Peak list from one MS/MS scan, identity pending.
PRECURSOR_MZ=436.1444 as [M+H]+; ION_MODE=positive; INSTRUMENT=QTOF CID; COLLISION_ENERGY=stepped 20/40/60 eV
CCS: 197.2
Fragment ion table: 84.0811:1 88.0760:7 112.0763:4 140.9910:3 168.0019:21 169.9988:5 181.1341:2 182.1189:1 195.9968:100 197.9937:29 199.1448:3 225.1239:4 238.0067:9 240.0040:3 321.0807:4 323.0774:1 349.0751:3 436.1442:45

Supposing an [M+H]+ ion, M works out to 436.1444 - 1.0073 = 435.1371 Da.
formula_candidates=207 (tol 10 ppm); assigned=C21H23ClFN3O4; error=+2.3 ppm; rdbe=11
Annotated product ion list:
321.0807 C16H15ClFN2O2+, loss of C5H9NO2
238.0067 C11H6ClFNO2+, loss of C10H18N2O2
225.1239 C11H17N2O3+, loss of C10H7ClFNO
195.9968 C9H4ClFNO+, loss of C12H20N2O3
168.0019 C8H4ClFN+, loss of C13H20N2O4
112.0763 C6H10NO+, loss of C15H14ClFN2O3
88.0760 C4H10NO+, loss of C17H14ClFN2O3
Structure: Cc1onc(-c2c(F)cccc2Cl)c1C(=O)N1CCC(C(=O)N2CCOCC2)CC1 (C21H23ClFN3O4).
